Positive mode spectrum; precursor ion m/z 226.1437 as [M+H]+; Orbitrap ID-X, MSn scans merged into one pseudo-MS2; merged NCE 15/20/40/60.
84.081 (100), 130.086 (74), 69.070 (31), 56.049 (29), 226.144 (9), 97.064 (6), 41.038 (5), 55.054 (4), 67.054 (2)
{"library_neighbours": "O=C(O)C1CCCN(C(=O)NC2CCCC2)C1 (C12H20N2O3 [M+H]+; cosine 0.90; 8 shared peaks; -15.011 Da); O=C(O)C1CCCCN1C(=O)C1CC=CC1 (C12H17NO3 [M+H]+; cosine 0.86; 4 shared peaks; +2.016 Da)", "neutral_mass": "225.1365", "formula": "C12H19NO3", "fragments": "130.086 C6H12NO2+, 97.064 C6H9O+, 84.081 C5H10N+, 69.070 C5H9+, 56.049 C3H6N+", "rdbe": "4", "smiles": "O=C(O)C1CCCCN1C(=O)C1CCCC1"}
